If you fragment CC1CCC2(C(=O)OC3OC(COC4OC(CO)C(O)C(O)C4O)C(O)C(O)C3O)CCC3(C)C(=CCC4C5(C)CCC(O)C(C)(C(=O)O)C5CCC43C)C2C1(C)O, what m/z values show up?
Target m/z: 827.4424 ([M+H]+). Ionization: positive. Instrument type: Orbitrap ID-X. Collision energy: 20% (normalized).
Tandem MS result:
mass         Relative     label
221.155      14           C14H21O2+
421.310      41           C29H41O2+
439.323      12           C29H43O3+
449.306      12           C30H41O3+
467.316      100          C30H43O4+
485.327      24           C30H45O5+
503.338      18           C30H47O6+
